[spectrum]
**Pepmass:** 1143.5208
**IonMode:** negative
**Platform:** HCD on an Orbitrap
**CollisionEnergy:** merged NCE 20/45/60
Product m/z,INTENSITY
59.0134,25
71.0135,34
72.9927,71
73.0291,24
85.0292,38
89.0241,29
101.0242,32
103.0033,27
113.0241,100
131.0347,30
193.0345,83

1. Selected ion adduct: [M-H]-
2. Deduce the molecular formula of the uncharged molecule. C55H84O25
3. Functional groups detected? carboxylic acid, ester, alcohol, glycoside
4. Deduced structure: C1(O)C(C(=O)O)OC(OC2C(O)CC3(C)C(CCC4(C)C3CC=C3C5CC(C)(C)CCC5(C(=O)OC5OC(C)C(OC(C)=O)C(OC6OCC(O)(CO)C6O)C5OC5OC(C)C(O)C(O)C5O)CCC34C)C2(C)C(=O)O)C(O)C1O
